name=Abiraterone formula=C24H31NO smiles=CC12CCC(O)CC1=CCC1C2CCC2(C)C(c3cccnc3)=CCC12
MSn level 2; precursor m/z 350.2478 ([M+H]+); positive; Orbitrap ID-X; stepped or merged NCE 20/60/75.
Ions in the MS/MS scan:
S, over 30%: 350.2473 [C24H32NO+] 156.0806 [C11H10N+]
M, 5 to 30%: 334.2163 [C23H28NO+] 196.1119 [C14H14N+] 170.0964 [C12H12N+] 158.0963 [C11H12N+] 157.0885 [C11H11N+] 143.0728 [C10H9N+]
